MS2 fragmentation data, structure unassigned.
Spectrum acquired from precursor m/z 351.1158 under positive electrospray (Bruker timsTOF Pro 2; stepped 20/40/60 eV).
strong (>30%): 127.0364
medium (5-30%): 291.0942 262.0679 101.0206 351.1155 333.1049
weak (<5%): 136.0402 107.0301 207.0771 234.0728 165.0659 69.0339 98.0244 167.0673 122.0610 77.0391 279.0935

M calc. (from [M+H]+): 351.1158 - 1.0073 = 350.1085 Da
Within 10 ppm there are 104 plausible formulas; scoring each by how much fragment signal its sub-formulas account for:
C11H20FN6O2PS -1.4 ppm, 100%
C17H16F2N2O4 +2.0 ppm, 100%
C13H21ClFN4O2P +3.0 ppm, 100%
Fragment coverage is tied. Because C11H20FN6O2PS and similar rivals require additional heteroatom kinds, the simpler C17H16F2N2O4 is chosen (+2.0 ppm; RDBE 10).
Subformula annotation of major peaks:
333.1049 C17H15F2N2O3+, loss of water (H2O)
291.0942 C15H13F2N2O2+, loss of acetic acid (C2H4O2)
262.0679 C14H10F2NO2+, loss of C3H7NO2
165.0659 C8H9N2O2+, loss of C9H8F2O2
127.0364 C7H5F2+, loss of C10H12N2O4
Proposed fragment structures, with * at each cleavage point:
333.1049 *C(=O)CCN(Cc1cccc(F)c1F)C(=O)c1cc(C2CC2)on1
291.0942 *CN(Cc1cccc(F)c1F)C(=O)c1cc(C2CC2)on1
127.0364 *Cc1cccc(F)c1F
The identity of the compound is O=C(O)CCN(Cc1cccc(F)c1F)C(=O)c1cc(C2CC2)on1, formula C17H16F2N2O4.
